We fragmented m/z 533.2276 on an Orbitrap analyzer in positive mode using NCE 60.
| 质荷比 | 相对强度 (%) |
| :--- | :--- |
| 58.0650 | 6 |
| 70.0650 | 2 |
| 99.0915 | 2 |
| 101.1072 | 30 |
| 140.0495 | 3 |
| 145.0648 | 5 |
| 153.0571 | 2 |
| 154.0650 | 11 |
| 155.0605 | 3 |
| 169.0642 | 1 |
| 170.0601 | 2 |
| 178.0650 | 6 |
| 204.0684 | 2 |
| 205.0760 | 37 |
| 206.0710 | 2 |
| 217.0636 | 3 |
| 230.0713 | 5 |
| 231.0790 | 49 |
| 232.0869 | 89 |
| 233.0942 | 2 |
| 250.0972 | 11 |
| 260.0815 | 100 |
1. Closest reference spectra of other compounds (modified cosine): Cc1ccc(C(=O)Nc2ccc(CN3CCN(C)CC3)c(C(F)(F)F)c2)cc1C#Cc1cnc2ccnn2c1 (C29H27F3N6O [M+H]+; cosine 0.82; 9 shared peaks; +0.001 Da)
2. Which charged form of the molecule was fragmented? [M+H]+
3. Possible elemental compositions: C29H27F3N6O (+0.9 ppm), C15H33F5N8O5S (-2.2 ppm), C29H35F2O5P (+2.5 ppm), C34H29F5 (+2.6 ppm), C28H31F3N2O5 (+3.4 ppm); 202 CHNOPSFCl formulas within 5 ppm
4. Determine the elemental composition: C29H27F3N6O
5. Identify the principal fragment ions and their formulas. 260.0815 C16H10N3O+; 232.0869 C15H10N3+; 145.0648 C10H9O+; 101.1072 C5H13N2+; 58.0650 C3H8N+
6. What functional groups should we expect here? amide; tertiary amine; benzene ring; piperazine; imidazole; trifluoromethyl; alkyne
7. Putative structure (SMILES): Cc1ccc(C(=O)Nc2ccc(CN3CCN(C)CC3)c(C(F)(F)F)c2)cc1C#Cc1cnc2cccnn12
8. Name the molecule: Ponatinib
